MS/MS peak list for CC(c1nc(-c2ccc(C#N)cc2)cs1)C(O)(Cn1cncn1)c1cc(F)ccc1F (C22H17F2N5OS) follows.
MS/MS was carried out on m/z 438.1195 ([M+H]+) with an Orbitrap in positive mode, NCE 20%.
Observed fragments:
moderate (5-30%)	369.086
major (30-100%)	215.064, 224.063
